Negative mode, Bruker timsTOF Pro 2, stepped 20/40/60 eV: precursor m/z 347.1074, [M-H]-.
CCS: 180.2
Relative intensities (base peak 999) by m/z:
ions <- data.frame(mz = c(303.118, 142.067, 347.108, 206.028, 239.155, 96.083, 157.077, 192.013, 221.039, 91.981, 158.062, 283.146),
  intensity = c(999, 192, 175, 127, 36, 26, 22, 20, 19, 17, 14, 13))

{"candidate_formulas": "C17H20N2O4S (+0.9 ppm), C14H21FN2O5S (-2.4 ppm), C17H23ClF2OS (+5.9 ppm); 90 CHNOPSFCl formulas within 10 ppm", "formula": "C17H20N2O4S", "fragments": "303.118 C16H19N2O2S-, 206.028 C10H8NO2S-, 142.067 C10H8N-", "smiles": "CCC1C(C(=O)O)CCN1S(=O)(=O)c1c(C)ccc2cccnc12", "name": "2-ethyl-1-[(7-methylquinolin-8-yl)sulfonyl]pyrrolidine-3-carboxylic acid"}
